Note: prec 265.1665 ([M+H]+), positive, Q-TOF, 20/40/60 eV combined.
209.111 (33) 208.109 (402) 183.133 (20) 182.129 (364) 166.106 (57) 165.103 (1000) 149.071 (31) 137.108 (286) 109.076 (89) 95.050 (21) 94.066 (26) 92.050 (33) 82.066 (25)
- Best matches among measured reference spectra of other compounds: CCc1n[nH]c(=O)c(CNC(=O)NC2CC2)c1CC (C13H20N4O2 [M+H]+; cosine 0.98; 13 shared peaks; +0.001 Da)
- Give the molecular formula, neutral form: C13H20N4O2
- Major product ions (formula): 208.109 C10H14N3O2+; 182.129 C9H16N3O+; 165.103 C9H13N2O+; 149.071 C8H9N2O+; 137.108 C8H13N2+; 109.076 C6H9N2+
- How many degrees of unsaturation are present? 6
- Chemical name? 1-[(5,6-diethyl-3-oxo-2,3-dihydropyridazin-4-yl)methyl]-3-(prop-2-en-1-yl)urea
- SMILES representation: C=CCNC(=O)NCc1c(CC)c(CC)n[nH]c1=O
